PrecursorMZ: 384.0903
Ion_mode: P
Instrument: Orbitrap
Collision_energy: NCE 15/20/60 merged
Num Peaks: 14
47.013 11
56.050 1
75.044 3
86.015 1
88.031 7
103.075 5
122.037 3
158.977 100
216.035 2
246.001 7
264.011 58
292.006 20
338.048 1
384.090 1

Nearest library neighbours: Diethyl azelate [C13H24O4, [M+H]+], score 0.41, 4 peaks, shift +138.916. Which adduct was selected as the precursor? [M+H]+. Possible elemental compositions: C22H14N3O2P (+1.7 ppm), C13H20ClF5NO2P (-2.6 ppm), C15H24Cl2NO4P (+2.7 ppm); 78 CHNOPSFCl formulas within 5 ppm. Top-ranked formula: C15H24Cl2NO4P. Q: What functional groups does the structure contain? secondary amine; benzene ring; aryl chloride. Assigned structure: O(CC)C(OCC)P(=O)(O)CCCNCc1ccc(Cl)c(Cl)c1.
